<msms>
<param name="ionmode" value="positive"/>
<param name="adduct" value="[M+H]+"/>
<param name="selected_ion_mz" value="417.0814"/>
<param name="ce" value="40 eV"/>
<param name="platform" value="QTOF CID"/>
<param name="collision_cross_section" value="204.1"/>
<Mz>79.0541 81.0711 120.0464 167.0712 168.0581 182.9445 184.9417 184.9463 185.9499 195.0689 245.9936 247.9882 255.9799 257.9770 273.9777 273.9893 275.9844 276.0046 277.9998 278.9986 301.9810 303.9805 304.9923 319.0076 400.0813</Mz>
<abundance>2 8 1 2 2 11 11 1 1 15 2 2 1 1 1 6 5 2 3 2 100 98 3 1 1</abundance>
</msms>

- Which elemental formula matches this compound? C20H21BrN2O3
- Annotation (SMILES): O=C(Nc1cccc(C(=O)NC2CCC(O)CC2)c1)c1cccc(Br)c1
- What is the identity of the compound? 3-(3-bromobenzamido)-N-(4-hydroxycyclohexyl)benzamide
